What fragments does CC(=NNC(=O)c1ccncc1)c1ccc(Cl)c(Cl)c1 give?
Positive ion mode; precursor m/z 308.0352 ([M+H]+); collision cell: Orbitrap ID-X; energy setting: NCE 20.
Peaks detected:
| m/z | rel. int. | ion |
|---|---|---|
| 80.0490 | 16 | C5H6N+ |
| 121.0392 | 7 | C6H5N2O+ |
| 185.9869 | 2 | C8H6Cl2N+ |
| 308.0353 | 100 | C14H12Cl2N3O+ |
